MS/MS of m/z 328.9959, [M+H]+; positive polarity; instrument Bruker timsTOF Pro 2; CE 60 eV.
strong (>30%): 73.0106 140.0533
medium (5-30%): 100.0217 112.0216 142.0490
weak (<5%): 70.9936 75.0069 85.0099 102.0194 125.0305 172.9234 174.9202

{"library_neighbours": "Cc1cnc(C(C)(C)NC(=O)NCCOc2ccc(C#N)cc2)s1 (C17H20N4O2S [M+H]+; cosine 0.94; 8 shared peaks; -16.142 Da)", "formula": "C12H13BrN2O2S", "smiles": "Cc1cnc(C(C)(C)NC(=O)c2ccc(Br)o2)s1"}
